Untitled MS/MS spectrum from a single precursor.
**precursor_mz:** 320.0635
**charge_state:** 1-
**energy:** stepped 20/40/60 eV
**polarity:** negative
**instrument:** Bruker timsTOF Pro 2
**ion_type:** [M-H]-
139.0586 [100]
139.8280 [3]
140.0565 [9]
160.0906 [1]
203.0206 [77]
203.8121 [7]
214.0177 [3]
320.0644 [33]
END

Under [M-H]-, neutral M equals 320.0635 + 1.0073 = 321.0708 Da.
Formula: C12H19NO5S2, +1.0 ppm, RDBE 4 (one of 72 candidates at 10 ppm).
Top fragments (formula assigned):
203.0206 C8H11O2S2-, loss of C4H7NO3
139.0586 C8H11S-, loss of C4H7NO5S
Fragments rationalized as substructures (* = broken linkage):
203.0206 *S(=O)(=O)c1ccc(C(C)(C)C)s1
139.0586 *c1ccc(C(C)(C)C)s1
We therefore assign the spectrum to c1cc(C(C)(C)C)sc1S(=O)(=O)NC(C(=O)O)C(C)O, a compound of formula C12H19NO5S2.
Similar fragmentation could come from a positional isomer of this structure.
